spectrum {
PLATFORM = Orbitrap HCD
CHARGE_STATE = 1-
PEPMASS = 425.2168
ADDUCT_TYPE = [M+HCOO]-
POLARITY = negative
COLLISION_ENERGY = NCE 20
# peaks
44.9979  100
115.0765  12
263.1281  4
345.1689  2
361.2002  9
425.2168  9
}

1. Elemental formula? C21H32O6
2. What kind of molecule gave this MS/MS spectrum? Organoheterocyclic compounds > Naphthofurans
3. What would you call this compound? (7,9b-Dihydroxy-6,6,9a-trimethyl-3-oxo-1,5,5a,7,8,9-hexahydrobenzo[e][2]benzofuran-5-yl) hexanoate
4. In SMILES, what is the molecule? CCCCCC(=O)OC1C=C2C(=O)OCC2(O)C2(C)CCC(O)C(C)(C)C12
